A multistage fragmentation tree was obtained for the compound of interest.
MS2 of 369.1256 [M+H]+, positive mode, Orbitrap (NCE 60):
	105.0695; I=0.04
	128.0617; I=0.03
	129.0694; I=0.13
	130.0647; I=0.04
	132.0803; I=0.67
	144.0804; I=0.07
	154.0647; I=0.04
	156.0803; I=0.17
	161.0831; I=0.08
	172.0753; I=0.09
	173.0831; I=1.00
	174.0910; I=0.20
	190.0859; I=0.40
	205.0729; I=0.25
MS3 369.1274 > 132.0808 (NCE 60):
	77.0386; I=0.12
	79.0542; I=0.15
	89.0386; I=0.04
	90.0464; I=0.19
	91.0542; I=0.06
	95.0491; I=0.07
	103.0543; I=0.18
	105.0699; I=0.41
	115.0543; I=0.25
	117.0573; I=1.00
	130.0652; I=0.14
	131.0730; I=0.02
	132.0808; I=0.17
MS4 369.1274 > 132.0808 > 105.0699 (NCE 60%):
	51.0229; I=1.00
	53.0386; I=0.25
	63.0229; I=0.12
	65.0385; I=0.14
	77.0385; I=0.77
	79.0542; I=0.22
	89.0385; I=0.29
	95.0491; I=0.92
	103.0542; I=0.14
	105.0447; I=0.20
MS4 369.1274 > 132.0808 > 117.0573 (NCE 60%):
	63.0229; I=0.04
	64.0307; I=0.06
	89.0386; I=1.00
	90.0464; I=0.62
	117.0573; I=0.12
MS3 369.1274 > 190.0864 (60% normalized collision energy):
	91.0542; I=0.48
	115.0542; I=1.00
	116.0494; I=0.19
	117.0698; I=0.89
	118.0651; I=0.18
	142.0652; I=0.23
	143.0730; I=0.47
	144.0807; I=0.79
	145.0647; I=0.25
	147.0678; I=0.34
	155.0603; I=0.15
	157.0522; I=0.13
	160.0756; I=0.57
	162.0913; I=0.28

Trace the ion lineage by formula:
C20H21N2O3S+ -(C11H11NO3S)-> C9H10N+ -(CHN)-> C8H9+
C20H21N2O3S+ -(C11H11NO3S)-> C9H10N+ -(CH3)-> C8H7N+
Formula	C20H20N2O3S
Smiles	Cc1cc(=O)[nH]c2c(C)cc(S(=O)(=O)N3CCc4ccccc4C3)cc12
